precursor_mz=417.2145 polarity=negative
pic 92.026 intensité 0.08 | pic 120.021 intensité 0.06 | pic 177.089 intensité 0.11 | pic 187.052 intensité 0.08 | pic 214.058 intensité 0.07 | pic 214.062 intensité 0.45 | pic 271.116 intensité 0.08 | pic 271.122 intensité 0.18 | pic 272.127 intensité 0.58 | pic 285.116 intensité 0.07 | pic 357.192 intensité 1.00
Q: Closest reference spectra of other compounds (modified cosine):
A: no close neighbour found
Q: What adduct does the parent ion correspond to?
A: [M+CH3COO]-
Q: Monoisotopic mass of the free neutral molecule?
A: 358.2005
Q: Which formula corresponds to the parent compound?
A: C19H26N4O3
Q: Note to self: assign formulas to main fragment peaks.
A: 357.192 C19H25N4O3-, 271.122 C14H15N4O2-, 214.062 C11H8N3O2-
Q: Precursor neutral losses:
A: C2H4O2 (acetic acid from the adduct) to 357.192
Q: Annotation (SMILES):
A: CN(C)CCn1cc(NC(=O)c2ccc(OCC3CCCO3)cc2)cn1
Q: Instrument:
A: Bruker timsTOF Pro 2
Q: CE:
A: 40 eV
Q: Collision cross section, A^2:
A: 225.0
